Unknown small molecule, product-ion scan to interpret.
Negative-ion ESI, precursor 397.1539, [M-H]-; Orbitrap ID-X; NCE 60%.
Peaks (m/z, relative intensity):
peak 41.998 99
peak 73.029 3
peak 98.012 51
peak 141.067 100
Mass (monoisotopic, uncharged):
398.1608
Formula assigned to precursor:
C19H26ClN2O5-
Formula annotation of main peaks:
141.067 C6H9N2O2-, 41.998 CNO-
Which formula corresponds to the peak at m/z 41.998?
CNO-
Which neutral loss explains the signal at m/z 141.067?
C13H17ClO3
Hallmark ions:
41.998 = cyanate
Q: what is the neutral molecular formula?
C19H27ClN2O5
Equivalents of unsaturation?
7
Which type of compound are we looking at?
Peptidomimetics / Hybrid peptides
Functional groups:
ester; amide; methoxy; carbamate; benzene ring; aryl chloride
Canonical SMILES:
O(C)C(=O)CC(NC(=O)C(NC(=O)OC(C)C)C(C)C)c1ccc(Cl)cc1
Which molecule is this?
(S,S)-Valifenalate
